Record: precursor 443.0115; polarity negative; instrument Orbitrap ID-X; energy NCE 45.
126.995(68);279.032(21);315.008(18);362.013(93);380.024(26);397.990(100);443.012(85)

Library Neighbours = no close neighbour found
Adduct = [M-H]-
Neutral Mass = 444.0199
Formula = C22H15Cl3N2O2
Fragments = 397.990 C21H11Cl3NO-; 380.024 C21H12Cl2NO2-; 362.013 C21H10Cl2NO-; 279.032 C16H8ClN2O-; 126.995 C6H4ClO-
Smiles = Cc1cc(C(C#N)c2ccc(Cl)cc2)c(Cl)cc1NC(=O)c1cc(Cl)ccc1O
Name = ZT-1a
